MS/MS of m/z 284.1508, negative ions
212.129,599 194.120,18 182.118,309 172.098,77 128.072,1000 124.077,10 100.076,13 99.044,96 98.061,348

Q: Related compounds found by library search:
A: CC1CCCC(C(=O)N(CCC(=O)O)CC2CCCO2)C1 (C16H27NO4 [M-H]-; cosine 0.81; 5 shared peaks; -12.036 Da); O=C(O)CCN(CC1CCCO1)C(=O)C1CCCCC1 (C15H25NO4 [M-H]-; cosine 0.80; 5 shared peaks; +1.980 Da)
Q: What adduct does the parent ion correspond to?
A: [M-H]-
Q: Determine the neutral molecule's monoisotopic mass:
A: 285.1576
Q: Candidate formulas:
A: C14H23NO5 (+1.6 ppm), C11H24FNO6 (-2.4 ppm), C9H24ClN5O3 (+4.6 ppm), C8H24N5O4P (+5.2 ppm), C14H24ClN3O (-9.5 ppm); 13 CHNOPSFCl formulas within 10 ppm
Q: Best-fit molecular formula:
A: C14H23NO5
Q: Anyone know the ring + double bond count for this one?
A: 4
Q: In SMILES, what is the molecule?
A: O=C(O)CCN(CC1CCCO1)C(=O)C1CCCOC1
Q: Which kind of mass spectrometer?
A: Bruker timsTOF Pro 2
Q: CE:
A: 40 eV
Q: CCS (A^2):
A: 172.1
